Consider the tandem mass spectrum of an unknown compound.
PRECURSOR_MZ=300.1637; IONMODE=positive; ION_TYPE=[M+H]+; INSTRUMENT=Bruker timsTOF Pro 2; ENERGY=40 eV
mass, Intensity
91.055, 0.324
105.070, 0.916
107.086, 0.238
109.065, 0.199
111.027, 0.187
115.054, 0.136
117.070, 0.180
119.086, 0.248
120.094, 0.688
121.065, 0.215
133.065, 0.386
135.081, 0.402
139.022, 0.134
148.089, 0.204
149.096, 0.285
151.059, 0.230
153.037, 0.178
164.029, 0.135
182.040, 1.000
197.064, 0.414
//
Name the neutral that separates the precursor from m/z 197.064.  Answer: C5H13NO. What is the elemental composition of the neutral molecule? C15H25NO3S. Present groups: sulfonamide; benzene ring. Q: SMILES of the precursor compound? CCCNS(=O)(=O)c1cc(C(C)C)c(C)cc1OCC.
